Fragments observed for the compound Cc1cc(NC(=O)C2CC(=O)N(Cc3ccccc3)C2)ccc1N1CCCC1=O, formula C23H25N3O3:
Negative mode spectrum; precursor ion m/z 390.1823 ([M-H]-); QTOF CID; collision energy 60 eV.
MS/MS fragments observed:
104.0498   33 <C7H6N->,
119.0628   76 <C7H7N2->,
146.0494   37 <C8H6N2O->,
147.0567   95 <C8H7N2O->,
160.0756   34 <C10H10NO->,
174.0793   30 <C10H10N2O->,
187.0855   47,
188.0695   28,
188.0959   28 <C11H12N2O->,
189.1035   1000 <C11H13N2O->,
200.0605   28 <C11H8N2O2->,
215.0817   46 <C12H11N2O2->,
215.0892   46,
241.0955   49,
243.1146   510 <C14H15N2O2->
CCS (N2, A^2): 208.9
